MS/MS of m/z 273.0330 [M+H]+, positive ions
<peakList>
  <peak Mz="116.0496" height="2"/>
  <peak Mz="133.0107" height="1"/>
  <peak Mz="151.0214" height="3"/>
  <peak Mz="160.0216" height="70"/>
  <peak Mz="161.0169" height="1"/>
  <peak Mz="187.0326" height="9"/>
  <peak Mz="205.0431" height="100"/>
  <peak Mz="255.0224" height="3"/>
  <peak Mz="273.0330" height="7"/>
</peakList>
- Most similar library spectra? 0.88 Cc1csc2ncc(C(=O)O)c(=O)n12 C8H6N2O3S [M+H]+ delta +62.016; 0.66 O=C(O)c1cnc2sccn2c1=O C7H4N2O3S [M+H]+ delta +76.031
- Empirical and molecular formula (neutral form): C13H8N2O3S
- Precursor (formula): C13H9N2O3S+
- SMILES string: O=C(O)c1cnc2scc(-c3ccccc3)n2c1=O
- Which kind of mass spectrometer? Orbitrap ID-X
- CE: 45% (normalized)
